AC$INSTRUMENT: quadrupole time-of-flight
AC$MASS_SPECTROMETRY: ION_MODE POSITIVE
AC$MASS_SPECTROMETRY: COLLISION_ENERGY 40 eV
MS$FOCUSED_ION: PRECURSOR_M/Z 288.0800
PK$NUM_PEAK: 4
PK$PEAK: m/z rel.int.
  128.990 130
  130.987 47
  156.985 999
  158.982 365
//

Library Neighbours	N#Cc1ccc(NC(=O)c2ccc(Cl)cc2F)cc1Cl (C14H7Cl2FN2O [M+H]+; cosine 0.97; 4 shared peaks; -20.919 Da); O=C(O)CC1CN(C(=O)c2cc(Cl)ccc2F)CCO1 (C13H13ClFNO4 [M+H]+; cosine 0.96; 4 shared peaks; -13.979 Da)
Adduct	[M+H]+
Neutral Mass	287.0724
Formula	C13H15ClFNO3
Fragments	156.985 C7H3ClFO+; 128.990 C6H3ClF+
Rdbe	6
Smiles	CC(C)CC(NC(=O)c1c(F)cccc1Cl)C(=O)O
